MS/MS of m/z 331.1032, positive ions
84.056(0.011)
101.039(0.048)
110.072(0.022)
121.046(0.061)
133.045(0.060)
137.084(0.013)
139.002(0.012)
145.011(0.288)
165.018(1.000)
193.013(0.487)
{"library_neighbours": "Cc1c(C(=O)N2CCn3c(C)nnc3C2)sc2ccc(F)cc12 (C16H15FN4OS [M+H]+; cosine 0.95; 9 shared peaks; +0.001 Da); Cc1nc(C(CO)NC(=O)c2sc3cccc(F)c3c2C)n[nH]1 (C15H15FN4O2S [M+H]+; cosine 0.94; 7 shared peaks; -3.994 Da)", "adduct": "[M+H]+", "formula": "C16H15FN4OS", "precursor_ion": "C16H16FN4OS+", "fragments": "193.013 C10H6FOS+; 165.018 C9H6FS+", "groups": "amide; benzene ring; thiophene; aryl fluoride", "smiles": "Cc1c(C(=O)N2CCn3c(C)nnc3C2)sc2cccc(F)c12", "instrument": "Bruker timsTOF Pro 2", "collision_energy": "60 eV", "ccs": "178.0"}
